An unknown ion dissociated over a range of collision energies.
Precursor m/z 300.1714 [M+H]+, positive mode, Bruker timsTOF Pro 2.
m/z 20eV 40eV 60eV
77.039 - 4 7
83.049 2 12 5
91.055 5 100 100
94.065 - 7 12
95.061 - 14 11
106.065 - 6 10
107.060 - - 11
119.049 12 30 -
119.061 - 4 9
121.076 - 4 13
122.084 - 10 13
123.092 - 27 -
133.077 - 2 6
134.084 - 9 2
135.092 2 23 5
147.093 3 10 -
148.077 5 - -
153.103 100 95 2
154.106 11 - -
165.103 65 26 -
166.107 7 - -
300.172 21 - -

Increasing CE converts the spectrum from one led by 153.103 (C8H13N2O+) to one led by 91.055 (C7H7+).
Q: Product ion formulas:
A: 165.103 C9H13N2O+; 153.103 C8H13N2O+; 135.092 C8H11N2+; 123.092 C7H11N2+; 122.084 C7H10N2+; 121.076 C7H9N2+; 119.049 C8H7O+; 107.060 C6H7N2+
Q: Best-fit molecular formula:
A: C17H21N3O2
Q: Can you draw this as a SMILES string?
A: C1(C(=O)NCC2CCOC2c2ccnn2C)C=CC=CC=C1
